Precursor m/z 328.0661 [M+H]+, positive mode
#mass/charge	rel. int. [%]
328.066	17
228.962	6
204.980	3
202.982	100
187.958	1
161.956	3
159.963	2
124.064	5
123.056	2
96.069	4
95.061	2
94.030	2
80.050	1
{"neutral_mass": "327.0582", "formula": "C13H18BrN3O2", "groups": "urea; pyridine; aryl bromide", "smiles": "O=c1cc(NC(=O)NC(C)C2CCC2)c(Br)cn1C", "instrument": "Bruker timsTOF Pro 2", "collision_energy": "stepped 20/40/60 eV", "ccs": "173.0"}
